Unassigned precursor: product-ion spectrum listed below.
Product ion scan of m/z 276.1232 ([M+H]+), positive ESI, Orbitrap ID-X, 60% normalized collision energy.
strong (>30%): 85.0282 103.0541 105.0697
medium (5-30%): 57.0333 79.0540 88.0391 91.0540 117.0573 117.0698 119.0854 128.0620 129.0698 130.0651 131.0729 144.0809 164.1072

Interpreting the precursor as [M+H]+ gives M = 276.1232 - 1.0073, i.e. 275.1159 Da.
Candidates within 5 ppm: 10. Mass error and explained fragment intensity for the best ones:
C15H17NO4 +0.6 ppm, 100%
C8H17N7O2S -1.9 ppm, 72%
C16H13N5 -4.3 ppm, 68%
C9H18N5O3P +4.4 ppm, 98%
Note: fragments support C15H17NO4 best. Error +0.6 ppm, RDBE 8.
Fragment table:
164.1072 C10H14NO+, loss of C5H4O3
131.0729 C9H9N+, loss of C6H9O4
117.0573 C8H7N+, loss of C7H11O4
105.0697 C8H9+, loss of C7H9NO4
103.0541 C8H7+, loss of C7H11NO4
91.0540 C7H7+, loss of C8H11NO4; benzyl/tropylium
88.0391 C3H6NO2+, loss of C12H12O2
85.0282 C4H5O2+, loss of C11H13NO2
57.0333 C3H5O+, loss of C12H13NO3
Result: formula C15H17NO4, SMILES c1ccc2c(c1)C(C(=O)N1CCOC(CC(=O)O)C1)C2
